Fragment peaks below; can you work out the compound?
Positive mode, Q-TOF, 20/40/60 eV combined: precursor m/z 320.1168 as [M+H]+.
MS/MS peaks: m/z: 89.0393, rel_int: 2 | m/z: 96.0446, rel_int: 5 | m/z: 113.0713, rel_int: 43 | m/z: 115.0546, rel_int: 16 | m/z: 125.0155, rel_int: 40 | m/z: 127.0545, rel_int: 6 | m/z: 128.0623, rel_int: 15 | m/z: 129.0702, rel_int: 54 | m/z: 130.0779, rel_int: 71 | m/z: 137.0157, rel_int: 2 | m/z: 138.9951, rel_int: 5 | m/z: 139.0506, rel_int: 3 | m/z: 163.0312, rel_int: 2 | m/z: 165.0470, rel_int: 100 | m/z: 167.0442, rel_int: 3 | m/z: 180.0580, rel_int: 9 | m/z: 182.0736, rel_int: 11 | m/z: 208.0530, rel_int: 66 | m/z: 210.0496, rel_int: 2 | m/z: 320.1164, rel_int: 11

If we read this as [M+H]+, the neutral should be 320.1168 - 1.0073 = 319.1095 Da.
Elemental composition C16H18ClN3O2 (+2.4 ppm, RDBE 9), picked from 54 formulas within 10 ppm.
Diagnostic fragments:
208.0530 C11H11ClNO+, loss of C5H8N2O
182.0736 C10H13ClN+, loss of C6H6N2O2
165.0470 C10H10Cl+, loss of C6H9N3O2
130.0779 C10H10+, loss of C6H9ClN3O2
129.0702 C10H9+, loss of C6H10ClN3O2
128.0623 C10H8+, loss of C6H11ClN3O2
125.0155 C7H6Cl+, loss of C9H13N3O2; chlorobenzyl
115.0546 C9H7+, loss of C7H12ClN3O2
113.0713 C5H9N2O+, loss of C11H10ClNO
It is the C16H18ClN3O2 compound drawn as Cc1cc(CNC(=O)N2CCCC2c2cccc(Cl)c2)no1.
